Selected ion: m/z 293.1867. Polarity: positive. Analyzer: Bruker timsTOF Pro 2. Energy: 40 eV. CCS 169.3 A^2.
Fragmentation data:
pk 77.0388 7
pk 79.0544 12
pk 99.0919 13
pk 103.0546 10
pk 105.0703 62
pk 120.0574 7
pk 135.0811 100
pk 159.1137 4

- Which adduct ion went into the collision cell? [M+H]+
- Neutral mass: 292.1787
- Proposed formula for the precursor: C16H25N2O3+
- Key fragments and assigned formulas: 159.1137 C7H15N2O2+; 135.0811 C9H11O+; 120.0574 C8H8O+; 105.0703 C8H9+; 103.0546 C8H7+; 99.0919 C5H11N2+; 79.0544 C6H7+; 77.0388 C6H5+
- Elemental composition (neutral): C16H24N2O3
- What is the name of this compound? 3-{4-[1-(2-methoxyphenyl)ethyl]piperazin-1-yl}propanoic acid
- Write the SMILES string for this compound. COc1ccccc1C(C)N1CCN(CCC(=O)O)CC1
